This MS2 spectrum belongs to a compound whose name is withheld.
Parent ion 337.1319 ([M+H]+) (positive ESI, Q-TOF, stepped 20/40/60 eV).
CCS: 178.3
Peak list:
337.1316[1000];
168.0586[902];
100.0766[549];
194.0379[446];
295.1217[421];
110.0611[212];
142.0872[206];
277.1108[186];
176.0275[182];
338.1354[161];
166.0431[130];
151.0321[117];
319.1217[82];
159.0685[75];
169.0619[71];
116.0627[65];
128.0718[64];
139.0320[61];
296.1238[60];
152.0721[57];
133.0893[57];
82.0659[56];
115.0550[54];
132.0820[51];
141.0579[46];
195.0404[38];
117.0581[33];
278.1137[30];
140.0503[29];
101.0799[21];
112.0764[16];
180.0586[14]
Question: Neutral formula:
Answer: C17H21ClN2O3
Question: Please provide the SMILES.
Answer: CC(=O)N1CCCC(O)(C(=O)N2CCc3cc(Cl)ccc3C2)C1
